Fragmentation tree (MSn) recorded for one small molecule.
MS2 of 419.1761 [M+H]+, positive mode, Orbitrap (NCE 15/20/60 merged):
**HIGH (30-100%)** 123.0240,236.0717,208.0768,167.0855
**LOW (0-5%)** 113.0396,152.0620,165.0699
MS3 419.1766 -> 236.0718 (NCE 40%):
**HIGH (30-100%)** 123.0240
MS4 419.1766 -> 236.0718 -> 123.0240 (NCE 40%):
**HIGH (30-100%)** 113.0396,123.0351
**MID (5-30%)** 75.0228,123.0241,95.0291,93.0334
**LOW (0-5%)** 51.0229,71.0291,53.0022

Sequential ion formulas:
C25H24FN2O3+ -(C13H13N)-> C12H11FNO3+ -(C5H7NO2)-> C7H4FO+
Q: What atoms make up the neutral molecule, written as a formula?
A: C25H23FN2O3
Q: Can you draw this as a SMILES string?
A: O=C(NCc1ccc(-c2ccccc2)cc1)C1CC(O)CN1C(=O)c1ccc(F)cc1
